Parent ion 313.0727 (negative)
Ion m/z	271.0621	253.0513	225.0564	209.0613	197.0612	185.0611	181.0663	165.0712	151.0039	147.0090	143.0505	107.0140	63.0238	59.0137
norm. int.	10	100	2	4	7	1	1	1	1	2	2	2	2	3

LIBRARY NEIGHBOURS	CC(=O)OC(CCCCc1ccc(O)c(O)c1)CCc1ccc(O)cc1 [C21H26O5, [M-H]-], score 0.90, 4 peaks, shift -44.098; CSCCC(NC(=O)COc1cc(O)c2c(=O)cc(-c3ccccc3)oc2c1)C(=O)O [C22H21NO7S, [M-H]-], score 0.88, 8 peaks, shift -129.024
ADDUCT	[M-H]-
CANDIDATE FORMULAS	C11H20Cl2N2O4 (-0.1 ppm), C14H15FO7 (-0.7 ppm), C17H14O6 (+3.0 ppm), C9H15F5O6 (+3.5 ppm); 32 CHNOPSFCl formulas within 5 ppm
FORMULA	C17H14O6
PRECURSOR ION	C17H13O6-
FRAGMENTS	271.0621 C15H11O5-, 253.0513 C15H9O4-, 209.0613 C14H9O2-, 197.0612 C13H9O2-, 59.0137 C2H3O2-
DIAGNOSTIC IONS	59.0137 = acetate or sugar cross-ring ion
CLASS	Phenylpropanoids and polyketides / Flavonoids
SMILES	CC(=O)OC1C(=O)c2c(O)cc(O)cc2OC1c1ccccc1
REPORTED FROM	Populus yunnanensis, Populus tristis, Populus trichocarpa and others
INSTRUMENT	Orbitrap ID-X
COLLISION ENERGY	NCE 45
